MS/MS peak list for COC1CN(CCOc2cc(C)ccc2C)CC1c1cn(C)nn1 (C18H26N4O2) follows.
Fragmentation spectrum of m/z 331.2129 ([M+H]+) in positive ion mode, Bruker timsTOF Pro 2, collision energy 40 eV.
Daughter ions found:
80.050 24 C5H6N+
94.066 68 C6H8N+
96.081 21 C6H10N+
106.066 18 C7H8N+
107.061 100 C6H7N2+
108.081 25 C7H10N+
111.068 56
121.077 61 C7H9N2+
122.083 43 C7H10N2+
126.092 40 C7H12NO+
149.105 30
256.158 25
Ion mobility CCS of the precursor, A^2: 184.6
